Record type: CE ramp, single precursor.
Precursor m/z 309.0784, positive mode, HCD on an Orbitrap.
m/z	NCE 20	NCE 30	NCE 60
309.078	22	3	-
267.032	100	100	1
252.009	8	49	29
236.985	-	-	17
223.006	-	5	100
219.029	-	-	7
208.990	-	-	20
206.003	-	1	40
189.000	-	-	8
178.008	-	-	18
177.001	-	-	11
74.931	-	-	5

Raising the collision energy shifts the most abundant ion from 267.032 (C12H11O5S+) to 223.006 (C10H7O4S+).
adduct	[M+H]+
fragments	267.032 C12H11O5S+; 252.009 C11H8O5S+; 223.006 C10H7O4S+; 206.003 C10H6O3S+; 178.008 C9H6O2S+; 177.001 C9H5O2S+
formula	C15H16O5S
smiles	c1c(C(=O)OC(C)C)sc(=O)c2c(OC)c(OC)ccc12
